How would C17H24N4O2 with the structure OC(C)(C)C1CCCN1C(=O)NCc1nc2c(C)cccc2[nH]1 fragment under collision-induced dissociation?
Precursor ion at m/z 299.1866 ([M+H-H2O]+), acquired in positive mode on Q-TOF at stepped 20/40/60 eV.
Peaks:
82.030 (3) <C4H4NO+>, 109.040 (100) <C5H5N2O+>, 132.081 (3), 133.089 (8), 148.113 (12), 191.155 (59), 299.187 (16) <C17H23N4O+>
CCS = 177.0
